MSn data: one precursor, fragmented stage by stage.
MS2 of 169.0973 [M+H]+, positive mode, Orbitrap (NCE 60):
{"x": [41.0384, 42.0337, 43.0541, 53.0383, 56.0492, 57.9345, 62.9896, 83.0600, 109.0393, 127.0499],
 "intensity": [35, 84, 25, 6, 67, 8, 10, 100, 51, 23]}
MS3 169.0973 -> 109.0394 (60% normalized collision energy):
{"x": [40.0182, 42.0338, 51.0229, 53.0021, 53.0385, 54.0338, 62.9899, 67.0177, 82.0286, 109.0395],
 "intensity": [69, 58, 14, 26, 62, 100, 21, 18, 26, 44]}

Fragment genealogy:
C8H13N2O2+ -(C3H8O)-> C5H5N2O+
Q: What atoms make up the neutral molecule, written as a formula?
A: C8H12N2O2
Q: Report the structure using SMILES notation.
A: Cc1nn(C(C)C)cc1C(=O)O
Q: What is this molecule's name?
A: 1-Isopropyl-3-methyl-1H-pyrazole-4-carboxylic acid
